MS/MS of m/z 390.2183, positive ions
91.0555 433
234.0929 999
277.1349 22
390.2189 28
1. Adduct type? [M+H]+
2. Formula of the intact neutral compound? C24H27N3O2
3. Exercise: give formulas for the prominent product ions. 234.0929 C16H12NO+; 91.0555 C7H7+
4. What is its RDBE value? 13
5. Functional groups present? amide; benzene ring; indole; piperazine
6. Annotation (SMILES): CC(=O)N1CCN(C(=O)c2cn(Cc3ccccc3)c3ccccc23)C(C)(C)C1
7. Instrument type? Bruker timsTOF Pro 2
8. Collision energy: stepped 20/40/60 eV
9. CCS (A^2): 198.1
